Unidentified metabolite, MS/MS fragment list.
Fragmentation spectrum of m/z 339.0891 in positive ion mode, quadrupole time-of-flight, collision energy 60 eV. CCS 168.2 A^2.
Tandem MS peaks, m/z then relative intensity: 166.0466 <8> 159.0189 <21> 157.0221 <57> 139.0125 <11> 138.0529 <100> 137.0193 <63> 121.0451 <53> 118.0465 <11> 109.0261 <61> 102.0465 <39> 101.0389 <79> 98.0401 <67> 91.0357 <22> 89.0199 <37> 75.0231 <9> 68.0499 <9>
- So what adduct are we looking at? [M+H]+
- Top-ranked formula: C14H15ClF4N2O
- Structure, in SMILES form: O=C(NCCc1ccc(F)cc1Cl)C1CNCC1C(F)(F)F
- Identify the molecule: (3S,4S)-N-[2-(2-chloro-4-fluorophenyl)ethyl]-4-(trifluoromethyl)pyrrolidine-3-carboxamide
